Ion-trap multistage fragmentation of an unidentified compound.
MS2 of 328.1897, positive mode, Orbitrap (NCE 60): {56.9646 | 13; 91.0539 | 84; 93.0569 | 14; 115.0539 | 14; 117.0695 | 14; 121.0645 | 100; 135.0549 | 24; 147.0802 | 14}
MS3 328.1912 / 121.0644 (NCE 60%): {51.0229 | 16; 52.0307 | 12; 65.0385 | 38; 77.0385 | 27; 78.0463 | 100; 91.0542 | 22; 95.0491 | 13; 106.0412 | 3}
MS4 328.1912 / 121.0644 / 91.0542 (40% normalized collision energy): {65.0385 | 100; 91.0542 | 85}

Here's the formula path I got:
C20H26NO3+, minus C12H17NO2 gives C8H9O+, minus CH2O gives C7H7+
- Which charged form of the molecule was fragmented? [M+H-H2O]+
- Formula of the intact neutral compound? C20H27NO4
- Propose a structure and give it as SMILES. c1(C(O)C(C)NC(C)C(O)c2ccc(OC)cc2)ccc(OC)cc1
